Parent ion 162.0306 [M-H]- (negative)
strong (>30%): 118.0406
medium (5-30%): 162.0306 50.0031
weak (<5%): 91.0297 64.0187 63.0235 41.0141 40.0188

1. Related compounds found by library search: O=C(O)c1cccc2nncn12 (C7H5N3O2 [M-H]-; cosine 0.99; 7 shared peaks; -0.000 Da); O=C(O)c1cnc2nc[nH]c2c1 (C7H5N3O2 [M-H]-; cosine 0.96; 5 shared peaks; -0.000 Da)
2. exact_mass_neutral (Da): 163.0382
3. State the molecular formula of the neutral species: C7H5N3O2
4. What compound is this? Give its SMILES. O=C(O)c1ccc2nncn2c1
5. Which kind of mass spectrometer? Orbitrap ID-X
6. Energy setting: merged NCE 15/20/60
